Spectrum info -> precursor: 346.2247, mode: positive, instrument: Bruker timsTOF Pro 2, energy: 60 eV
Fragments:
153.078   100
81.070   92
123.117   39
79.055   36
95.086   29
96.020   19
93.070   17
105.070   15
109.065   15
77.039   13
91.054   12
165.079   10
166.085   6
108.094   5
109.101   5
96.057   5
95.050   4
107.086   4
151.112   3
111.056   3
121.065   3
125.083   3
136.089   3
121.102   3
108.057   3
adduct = [M+H]+
formula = C18H27N5O2
smiles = CC(C)=CC1C(C(=O)N(C)Cc2nnc3n2CCN(C)C3=O)C1(C)C
